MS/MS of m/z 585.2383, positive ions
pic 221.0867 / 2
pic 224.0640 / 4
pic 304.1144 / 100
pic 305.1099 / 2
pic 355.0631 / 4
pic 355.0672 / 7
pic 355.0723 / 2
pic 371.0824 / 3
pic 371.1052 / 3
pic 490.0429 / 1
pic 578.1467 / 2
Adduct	[2M+Na]+
Formula	C12H18F3NO3
Fragments	224.0640 C10H10F3NNa+
Smiles	C(=O)(O)CC1CCCN1C(=O)CC(C)(C)C(F)(F)F
Instrument	Bruker timsTOF Pro 2
Collision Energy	20 eV
Ccs	221.6
